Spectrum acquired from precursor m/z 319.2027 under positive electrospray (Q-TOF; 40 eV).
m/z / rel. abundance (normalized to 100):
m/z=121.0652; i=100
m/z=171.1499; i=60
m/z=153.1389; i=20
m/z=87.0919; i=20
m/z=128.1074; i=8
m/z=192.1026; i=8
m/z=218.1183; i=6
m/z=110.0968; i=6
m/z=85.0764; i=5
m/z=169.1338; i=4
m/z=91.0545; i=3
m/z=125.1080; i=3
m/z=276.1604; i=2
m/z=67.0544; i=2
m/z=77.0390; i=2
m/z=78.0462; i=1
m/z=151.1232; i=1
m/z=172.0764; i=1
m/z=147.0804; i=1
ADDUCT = [M+H]+
FORMULA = C18H26N2O3
SMILES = COc1ccc(CC(=O)N2CCN(C3CCCC3O)CC2)cc1
